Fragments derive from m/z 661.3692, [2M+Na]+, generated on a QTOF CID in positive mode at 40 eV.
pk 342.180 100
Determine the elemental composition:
C17H25N3O3
Elemental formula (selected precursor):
C34H50N6NaO6+
